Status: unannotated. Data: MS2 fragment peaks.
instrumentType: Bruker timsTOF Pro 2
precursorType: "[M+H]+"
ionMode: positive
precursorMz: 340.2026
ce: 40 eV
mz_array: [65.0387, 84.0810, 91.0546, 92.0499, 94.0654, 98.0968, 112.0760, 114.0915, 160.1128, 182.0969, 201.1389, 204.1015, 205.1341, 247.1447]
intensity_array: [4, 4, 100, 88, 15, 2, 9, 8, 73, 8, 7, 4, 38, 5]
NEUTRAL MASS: 339.1947
FRAGMENTS: 160.1128 C11H14N+, 92.0499 C6H6N+, 91.0546 C7H7+
FORMULA: C20H25N3O2
SMILES: O=C1C(N(CCO)Cc2cccnc2)CCCN1Cc1ccccc1
